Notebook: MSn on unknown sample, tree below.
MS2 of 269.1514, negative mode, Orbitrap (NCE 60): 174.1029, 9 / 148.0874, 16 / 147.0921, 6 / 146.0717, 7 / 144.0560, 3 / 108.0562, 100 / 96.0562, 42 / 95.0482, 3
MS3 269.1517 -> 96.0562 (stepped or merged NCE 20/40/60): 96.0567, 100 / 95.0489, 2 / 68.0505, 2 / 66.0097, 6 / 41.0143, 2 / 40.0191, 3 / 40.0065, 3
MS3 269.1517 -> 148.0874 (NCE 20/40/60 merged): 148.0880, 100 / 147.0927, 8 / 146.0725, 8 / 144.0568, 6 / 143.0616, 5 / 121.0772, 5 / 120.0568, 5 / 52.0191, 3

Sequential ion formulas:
C14H17N6- -(C10H11N3)-> C4H6N3-
C14H17N6- -(C6H7N3)-> C8H10N3-
1. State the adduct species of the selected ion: [M-H]-
2. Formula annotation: C14H18N6
3. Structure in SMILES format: Cc1nc(C2CN(c3ncnc4c3CCCC4)C2)n[nH]1
